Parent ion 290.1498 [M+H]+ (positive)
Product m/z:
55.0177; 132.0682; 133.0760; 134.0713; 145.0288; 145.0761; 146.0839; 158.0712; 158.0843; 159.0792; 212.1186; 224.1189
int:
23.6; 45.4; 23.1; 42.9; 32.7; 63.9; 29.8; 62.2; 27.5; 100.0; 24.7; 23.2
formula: C15H19N3O3
smiles: COC1C2CC3CN(c4ncc(C)cc4[N+](=O)[O-])C1C3C2
instrument: Orbitrap ID-X
collision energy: 60% (normalized)
